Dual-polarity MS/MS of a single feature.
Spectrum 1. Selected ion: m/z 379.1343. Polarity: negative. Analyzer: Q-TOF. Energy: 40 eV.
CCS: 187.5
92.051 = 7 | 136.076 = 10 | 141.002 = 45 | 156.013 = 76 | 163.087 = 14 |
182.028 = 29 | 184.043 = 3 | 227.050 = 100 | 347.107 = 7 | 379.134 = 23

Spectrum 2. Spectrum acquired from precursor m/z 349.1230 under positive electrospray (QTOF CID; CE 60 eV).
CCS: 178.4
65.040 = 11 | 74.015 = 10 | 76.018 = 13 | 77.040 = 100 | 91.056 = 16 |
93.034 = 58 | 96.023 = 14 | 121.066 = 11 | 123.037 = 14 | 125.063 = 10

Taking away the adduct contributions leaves 380.1416 from 379.1343 as [M-H]-; 380.1419 from 349.1230 as [M+H-CH3OH]+.
Question: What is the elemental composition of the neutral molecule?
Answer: C18H24N2O5S
Question: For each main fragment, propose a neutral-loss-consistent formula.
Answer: from the [M-H]- precursor, 182.028 C8H8NO2S-; 163.087 C9H11N2O-; 156.013 C6H6NO2S-; 141.002 C6H5O2S-; 136.076 C8H10NO-
Question: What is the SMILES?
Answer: O=C(OC)C1C2CCC(C2)C1NC(=O)C(C)NS(=O)(=O)c1ccccc1
